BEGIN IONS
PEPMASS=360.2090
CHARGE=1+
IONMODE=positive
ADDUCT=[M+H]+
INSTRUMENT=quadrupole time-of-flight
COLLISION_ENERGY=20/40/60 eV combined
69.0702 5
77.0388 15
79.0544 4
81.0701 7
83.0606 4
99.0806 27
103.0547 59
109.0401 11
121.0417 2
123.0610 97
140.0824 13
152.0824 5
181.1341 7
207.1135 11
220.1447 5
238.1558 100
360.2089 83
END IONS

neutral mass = 359.2009
precursor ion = C20H27FN3O2+
formula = C20H26FN3O2
smiles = Cc1c(C(=O)N(C)C(C)c2ccccc2F)cnn1CC1CCOCC1
